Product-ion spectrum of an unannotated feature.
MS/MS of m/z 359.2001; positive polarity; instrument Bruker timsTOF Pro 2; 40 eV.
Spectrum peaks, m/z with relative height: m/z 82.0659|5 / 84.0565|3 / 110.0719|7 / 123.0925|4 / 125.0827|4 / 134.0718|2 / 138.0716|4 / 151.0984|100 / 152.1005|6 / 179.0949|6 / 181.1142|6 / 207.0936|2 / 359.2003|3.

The [M+H]+ assignment implies a neutral mass of 359.2001 - 1.0073 = 358.1928 Da.
Accurate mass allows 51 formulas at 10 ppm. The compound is C18H23FN6O (+3.0 ppm, 10 rings plus double bonds).
How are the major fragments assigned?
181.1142 C10H14FN2+, loss of C8H10N4O
179.0949 C8H11N4O+, loss of C10H13FN2
138.0716 C8H9FN+, loss of C10H15N5O
125.0827 C5H9N4+, loss of C13H15FN2O
84.0565 C3H6N3+, loss of C15H18FN3O
82.0659 C5H8N+, loss of C13H16FN5O
Structure: Fc1ccccc1N1CCN(C(=O)C2Cn3c(C)nnc3CN2C)CC1 (C18H23FN6O).
